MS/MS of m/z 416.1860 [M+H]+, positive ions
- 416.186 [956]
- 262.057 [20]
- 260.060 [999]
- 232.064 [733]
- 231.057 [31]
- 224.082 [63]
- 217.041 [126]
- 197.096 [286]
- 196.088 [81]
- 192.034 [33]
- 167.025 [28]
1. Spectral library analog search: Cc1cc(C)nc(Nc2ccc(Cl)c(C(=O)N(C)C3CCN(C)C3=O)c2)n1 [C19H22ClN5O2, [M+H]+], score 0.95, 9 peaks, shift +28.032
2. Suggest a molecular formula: C21H26ClN5O2
3. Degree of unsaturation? 11
4. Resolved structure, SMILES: CNC(=O)CC1CCN(C(=O)c2cc(Nc3nc(C)cc(C)n3)ccc2Cl)CC1
5. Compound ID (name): 2-(1-{2-chloro-5-[(4,6-dimethylpyrimidin-2-yl)amino]benzoyl}piperidin-4-yl)-N-methylacetamide
6. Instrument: Bruker timsTOF Pro 2
7. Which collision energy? 20/40/60 eV combined
8. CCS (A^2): 196.2
